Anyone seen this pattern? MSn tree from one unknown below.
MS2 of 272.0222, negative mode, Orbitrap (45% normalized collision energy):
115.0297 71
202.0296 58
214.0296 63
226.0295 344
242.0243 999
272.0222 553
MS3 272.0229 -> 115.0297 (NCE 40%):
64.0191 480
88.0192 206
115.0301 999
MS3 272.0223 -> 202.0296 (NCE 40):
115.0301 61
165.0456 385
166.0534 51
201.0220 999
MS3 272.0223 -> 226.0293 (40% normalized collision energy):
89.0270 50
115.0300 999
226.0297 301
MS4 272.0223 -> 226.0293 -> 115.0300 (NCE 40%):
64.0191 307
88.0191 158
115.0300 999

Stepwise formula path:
C13H7ClN3O2- -(C6H4ClNO2)-> C7H3N2-
C13H7ClN3O2- -(NO2)-> C13H7ClN2- -(C6H4Cl)-> C7H3N2-
1. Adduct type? [M-H]-
2. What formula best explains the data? C13H8ClN3O2
3. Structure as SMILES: O=[N+]([O-])c1ccc2nc(-c3ccc(Cl)cc3)[nH]c2c1
